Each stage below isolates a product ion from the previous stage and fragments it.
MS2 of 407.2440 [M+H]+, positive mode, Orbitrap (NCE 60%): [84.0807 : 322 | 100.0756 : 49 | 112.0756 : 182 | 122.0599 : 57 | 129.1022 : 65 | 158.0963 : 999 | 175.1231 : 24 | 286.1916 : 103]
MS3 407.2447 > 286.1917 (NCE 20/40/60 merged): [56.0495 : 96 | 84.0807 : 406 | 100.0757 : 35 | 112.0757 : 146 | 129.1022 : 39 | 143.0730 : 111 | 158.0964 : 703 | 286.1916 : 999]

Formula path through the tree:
C24H31N4O2+ -(C7H7NO)-> C17H24N3O+
Question: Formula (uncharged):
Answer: C24H30N4O2
Question: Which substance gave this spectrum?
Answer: 1-(3,5-DIMETHYL-1H-PYRROLE-2-CARBONYL)-N-[2-(5-METHYL-1H-INDOL-3-YL)ETHYL]PIPERIDINE-3-CARBOXAMIDE
Question: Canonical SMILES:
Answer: C(=O)(c1[nH]c(C)cc1C)N1CCCC(C(=O)NCCc2c[nH]c3ccc(C)cc23)C1
